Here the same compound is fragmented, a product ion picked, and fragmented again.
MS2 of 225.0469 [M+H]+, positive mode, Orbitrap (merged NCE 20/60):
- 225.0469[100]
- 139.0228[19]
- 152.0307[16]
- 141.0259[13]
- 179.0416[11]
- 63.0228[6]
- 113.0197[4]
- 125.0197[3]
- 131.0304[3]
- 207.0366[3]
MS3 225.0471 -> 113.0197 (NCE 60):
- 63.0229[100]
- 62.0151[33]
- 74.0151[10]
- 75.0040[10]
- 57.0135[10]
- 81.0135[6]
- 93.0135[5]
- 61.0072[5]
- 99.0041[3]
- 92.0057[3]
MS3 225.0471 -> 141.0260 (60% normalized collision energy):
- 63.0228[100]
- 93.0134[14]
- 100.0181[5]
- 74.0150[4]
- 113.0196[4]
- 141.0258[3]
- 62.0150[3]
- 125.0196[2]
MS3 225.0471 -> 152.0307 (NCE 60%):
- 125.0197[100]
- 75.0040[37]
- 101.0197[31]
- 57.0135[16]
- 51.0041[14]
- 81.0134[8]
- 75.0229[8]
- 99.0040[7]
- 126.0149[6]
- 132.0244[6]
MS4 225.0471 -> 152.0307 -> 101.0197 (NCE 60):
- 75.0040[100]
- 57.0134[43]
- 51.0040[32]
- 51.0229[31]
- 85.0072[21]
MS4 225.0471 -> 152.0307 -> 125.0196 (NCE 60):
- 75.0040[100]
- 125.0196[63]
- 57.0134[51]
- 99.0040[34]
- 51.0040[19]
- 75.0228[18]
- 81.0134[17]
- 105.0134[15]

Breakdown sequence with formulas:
C10H7F2N2O2+ -(C4H4N2O2)-> C6H3F2+
FORMULA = C10H6F2N2O2
SMILES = O=C(O)c1ccn(-c2c(F)cccc2F)n1
